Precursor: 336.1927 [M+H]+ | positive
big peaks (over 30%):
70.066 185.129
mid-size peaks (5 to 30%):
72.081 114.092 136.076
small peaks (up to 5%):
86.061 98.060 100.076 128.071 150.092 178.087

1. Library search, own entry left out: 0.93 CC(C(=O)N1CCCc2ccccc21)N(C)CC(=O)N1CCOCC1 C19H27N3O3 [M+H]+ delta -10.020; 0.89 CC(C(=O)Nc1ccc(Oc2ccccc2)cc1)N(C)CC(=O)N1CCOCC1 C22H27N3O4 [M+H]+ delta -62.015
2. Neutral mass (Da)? 335.1845
3. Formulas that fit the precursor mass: C14H26FN3O5 (-0.7 ppm), C17H31ClFNS (+1.3 ppm), C17H25N3O4 (+2.7 ppm), C14H26F5NO2 (-8.8 ppm); 27 CHNOPSFCl formulas within 10 ppm
4. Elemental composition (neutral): C17H25N3O4
5. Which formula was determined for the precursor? C17H26N3O4+
6. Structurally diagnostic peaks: 100.076 = methylene-morpholinium
7. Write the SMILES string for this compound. COc1cccc(NC(=O)C(C)N(C)CC(=O)N2CCOCC2)c1
8. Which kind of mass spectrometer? Bruker timsTOF Pro 2
9. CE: 40 eV
10. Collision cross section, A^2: 186.5
